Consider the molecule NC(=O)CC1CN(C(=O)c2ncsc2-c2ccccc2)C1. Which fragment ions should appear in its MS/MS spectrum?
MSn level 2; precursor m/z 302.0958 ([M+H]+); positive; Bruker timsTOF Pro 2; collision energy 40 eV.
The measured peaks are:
> 89.0393	3
> 98.0608	4
> 116.0709	7
> 133.0112	24
> 160.0219	10
> 188.0167	100
> 206.0283	2
